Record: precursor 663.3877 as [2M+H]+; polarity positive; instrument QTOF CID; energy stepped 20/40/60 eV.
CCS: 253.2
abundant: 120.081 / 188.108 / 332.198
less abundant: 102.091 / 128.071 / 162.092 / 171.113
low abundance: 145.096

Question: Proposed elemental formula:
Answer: C18H25N3O3
Question: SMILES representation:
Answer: CC(NC(=O)N1CCOCC1C)c1ccc(NC(=O)C2CC2)cc1
Question: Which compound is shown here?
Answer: N-[1-(4-cyclopropaneamidophenyl)ethyl]-3-methylmorpholine-4-carboxamide
